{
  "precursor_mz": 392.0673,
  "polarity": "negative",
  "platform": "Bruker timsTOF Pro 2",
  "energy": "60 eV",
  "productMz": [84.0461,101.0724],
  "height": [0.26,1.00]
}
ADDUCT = [M+HCOO]-
FORMULA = C13H18ClN3O4S
FRAGMENTS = 101.0724 C4H9N2O-; 84.0461 C4H6NO-
SMILES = NC(=O)CCCNC(=O)NCCS(=O)(=O)c1ccc(Cl)cc1
